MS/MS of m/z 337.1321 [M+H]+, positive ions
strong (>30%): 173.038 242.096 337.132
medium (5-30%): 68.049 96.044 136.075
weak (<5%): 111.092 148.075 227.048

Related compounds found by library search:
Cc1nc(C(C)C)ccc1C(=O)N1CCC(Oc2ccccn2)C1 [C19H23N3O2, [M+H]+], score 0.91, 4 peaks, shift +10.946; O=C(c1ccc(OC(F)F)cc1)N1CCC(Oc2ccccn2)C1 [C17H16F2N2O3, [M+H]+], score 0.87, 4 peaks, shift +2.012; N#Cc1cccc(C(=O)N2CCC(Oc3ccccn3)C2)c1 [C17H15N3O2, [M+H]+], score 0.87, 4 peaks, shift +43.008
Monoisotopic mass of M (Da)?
336.1256
Possible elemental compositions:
C18H16F4N2 (-0.4 ppm), C17H21ClN2O3 (+2.2 ppm), C15H20N4O3S (-2.3 ppm), C16H21N2O4P (+2.8 ppm); 32 CHNOPSFCl formulas within 5 ppm
So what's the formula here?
C15H20N4O3S
For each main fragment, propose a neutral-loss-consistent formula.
242.096 C10H16N3O2S+; 227.048 C9H11N2O3S+; 173.038 C6H9N2O2S+; 148.075 C9H10NO+; 136.075 C8H10NO+; 96.044 C5H6NO+; 68.049 C4H6N+
Inferred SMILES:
Cc1nn(C)c(C)c1S(=O)(=O)N1CCC(Oc2ccccn2)C1
Which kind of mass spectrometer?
Orbitrap ID-X
Collision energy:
20% (normalized)
